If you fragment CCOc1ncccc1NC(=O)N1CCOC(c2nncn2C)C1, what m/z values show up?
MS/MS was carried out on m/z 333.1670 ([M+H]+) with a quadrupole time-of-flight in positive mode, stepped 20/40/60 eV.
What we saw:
m/z;RA [%];assignment
84.056;23.9;C3H6N3+
86.060;31.7;C4H8NO+
114.069;30.8;
137.035;59.8;C6H5N2O2+
165.065;16.5;C8H9N2O2+
165.069;26.4;
169.110;100.0;
195.093;24.6;
197.139;33.1;
260.123;15.9;
333.164;37.9;C15H21N6O3+
Collision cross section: 250.4
